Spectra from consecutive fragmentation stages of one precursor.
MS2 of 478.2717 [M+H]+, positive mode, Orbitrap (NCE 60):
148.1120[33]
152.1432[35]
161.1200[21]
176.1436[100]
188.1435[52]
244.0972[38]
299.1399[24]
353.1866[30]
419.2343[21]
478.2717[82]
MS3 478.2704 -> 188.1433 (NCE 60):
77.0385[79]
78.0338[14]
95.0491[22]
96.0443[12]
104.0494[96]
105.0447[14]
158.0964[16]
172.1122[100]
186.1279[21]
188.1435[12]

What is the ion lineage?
C28H36N3O4+ -(C15H18N2O4)-> C13H18N+
Q: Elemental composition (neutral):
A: C28H35N3O4
Q: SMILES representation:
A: CC1CCN2CC34CC5(C(=O)Nc6c5ccc5c6C(=O)CC(C)(C)O5)C(C)(C)C3CC12C(=O)N4C
